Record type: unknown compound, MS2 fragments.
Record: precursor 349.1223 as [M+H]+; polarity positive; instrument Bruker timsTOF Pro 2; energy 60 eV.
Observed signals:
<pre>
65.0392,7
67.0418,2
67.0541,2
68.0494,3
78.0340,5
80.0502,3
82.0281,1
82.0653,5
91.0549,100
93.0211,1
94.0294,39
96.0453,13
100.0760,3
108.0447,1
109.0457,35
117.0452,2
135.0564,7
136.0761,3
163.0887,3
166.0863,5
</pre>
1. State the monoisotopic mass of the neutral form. 348.1144
2. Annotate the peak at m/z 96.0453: C5H6NO+
3. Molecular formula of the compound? C17H20N2O4S
4. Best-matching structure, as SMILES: Cc1ccc(S(=O)(=O)n2ccc(C(=O)N3CCC(CO)C3)c2)cc1
5. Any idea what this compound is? {1-[1-(4-methylbenzenesulfonyl)-1H-pyrrole-3-carbonyl]pyrrolidin-3-yl}methanol
